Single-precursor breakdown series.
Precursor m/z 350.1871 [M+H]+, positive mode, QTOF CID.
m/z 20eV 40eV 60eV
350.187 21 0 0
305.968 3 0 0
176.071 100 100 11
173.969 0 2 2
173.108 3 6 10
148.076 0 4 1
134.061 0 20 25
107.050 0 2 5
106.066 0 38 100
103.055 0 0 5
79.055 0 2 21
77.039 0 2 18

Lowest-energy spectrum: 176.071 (C10H10NO2+) on top. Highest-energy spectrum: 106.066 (C7H8N+) on top.
Q: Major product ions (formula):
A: 176.071 C10H10NO2+; 173.108 C11H13N2+; 134.061 C8H8NO+; 106.066 C7H8N+; 79.055 C6H7+; 77.039 C6H5+
Q: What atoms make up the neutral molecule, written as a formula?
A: C21H23N3O2
Q: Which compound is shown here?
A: N-{[3-(4-cyclopropyl-1,2,3,4-tetrahydroquinoxaline-1-carbonyl)phenyl]methyl}acetamide
Q: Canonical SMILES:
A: CC(=O)NCc1cccc(C(=O)N2CCN(C3CC3)c3ccccc32)c1
